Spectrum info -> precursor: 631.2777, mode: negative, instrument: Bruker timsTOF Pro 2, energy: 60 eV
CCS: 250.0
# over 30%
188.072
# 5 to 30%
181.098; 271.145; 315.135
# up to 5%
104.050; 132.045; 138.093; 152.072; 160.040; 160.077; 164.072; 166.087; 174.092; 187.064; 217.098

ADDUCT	[2M-H]-
FORMULA	C17H20N2O4
SMILES	O=C(O)c1cccc(CNC(=O)C2CC(=O)N(CC3CC3)C2)c1
NAME	3-({[1-(cyclopropylmethyl)-5-oxopyrrolidin-3-yl]formamido}methyl)benzoic acid
